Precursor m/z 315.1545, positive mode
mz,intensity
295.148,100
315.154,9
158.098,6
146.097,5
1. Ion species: [M+H]+
2. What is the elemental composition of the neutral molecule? C15H23FN2O2S
3. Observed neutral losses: FH (hydrogen fluoride) to 295.148
4. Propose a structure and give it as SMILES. CC(C)CS(=O)(=O)N1CCC(F)(Cc2ccccn2)CC1
5. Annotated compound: 2-{[4-fluoro-1-(2-methylpropanesulfonyl)piperidin-4-yl]methyl}pyridine
6. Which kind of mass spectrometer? Bruker timsTOF Pro 2
7. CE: 20 eV
